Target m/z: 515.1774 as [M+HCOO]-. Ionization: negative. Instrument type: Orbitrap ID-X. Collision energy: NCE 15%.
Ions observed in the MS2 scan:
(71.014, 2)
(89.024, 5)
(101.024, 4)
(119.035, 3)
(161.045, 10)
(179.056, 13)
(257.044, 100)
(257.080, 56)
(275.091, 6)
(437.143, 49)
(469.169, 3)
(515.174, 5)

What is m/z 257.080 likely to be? C15H13O4-. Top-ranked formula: C22H30O11. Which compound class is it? Fatty acyl glycosides. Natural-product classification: Shikimates and Phenylpropanoids; Coumarins; Simple coumarins. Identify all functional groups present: alcohol; methoxy; glycoside; benzene ring. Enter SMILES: COc1cc2oc(=O)ccc2c(OC)c1CC(O)C(C)(C)OC1OC(CO)C(O)C(O)C1O. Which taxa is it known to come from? Toddalia asiatica.
